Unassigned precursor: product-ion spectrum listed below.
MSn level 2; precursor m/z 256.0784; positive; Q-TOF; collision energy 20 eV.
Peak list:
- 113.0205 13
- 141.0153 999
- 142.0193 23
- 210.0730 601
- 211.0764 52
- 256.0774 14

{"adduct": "[M+H]+", "formula": "C12H11F2NO3", "smiles": "O=C(O)C1CCCN1C(=O)c1cccc(F)c1F", "name": "(2R)-1-(2,3-difluorobenzoyl)pyrrolidine-2-carboxylic acid"}
